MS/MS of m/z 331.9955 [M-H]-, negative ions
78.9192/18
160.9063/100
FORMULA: C12H16BrNO3S
SMILES: Brc1csc(C(=O)N(CCC(=O)O)CC(C)C)c1
INSTRUMENT: Bruker timsTOF Pro 2
COLLISION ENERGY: 40 eV
CCS: 171.6
